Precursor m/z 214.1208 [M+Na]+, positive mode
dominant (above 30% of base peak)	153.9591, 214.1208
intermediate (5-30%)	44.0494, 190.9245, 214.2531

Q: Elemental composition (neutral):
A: C12H17NO
Q: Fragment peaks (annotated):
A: 44.0494 C2H6N+
Q: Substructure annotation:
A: amide; benzene ring
Q: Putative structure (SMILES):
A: CCN(CC)C(=O)c1cccc(C)c1
Q: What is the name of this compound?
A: Diethyltoluamide
Q: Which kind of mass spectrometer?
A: Orbitrap ID-X
Q: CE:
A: NCE 20%
